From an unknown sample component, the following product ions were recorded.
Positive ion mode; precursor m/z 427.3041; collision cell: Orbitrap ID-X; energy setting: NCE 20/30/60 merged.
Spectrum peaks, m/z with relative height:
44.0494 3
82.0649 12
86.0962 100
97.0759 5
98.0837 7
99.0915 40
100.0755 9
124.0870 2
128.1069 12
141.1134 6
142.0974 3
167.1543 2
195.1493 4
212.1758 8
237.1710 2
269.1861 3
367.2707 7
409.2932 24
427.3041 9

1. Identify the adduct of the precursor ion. [M+H]+
2. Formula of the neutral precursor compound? C20H38N6O4
3. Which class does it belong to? Organic acids and derivatives > Carboxylic acids and derivatives > Amino acids, peptides, and analogues
4. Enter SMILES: CC(=O)NC(CC(C)C)C(=O)NC(CC(C)C)C(=O)NC(C=O)CCCN=C(N)N
5. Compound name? Leupeptin
6. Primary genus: Streptomyces
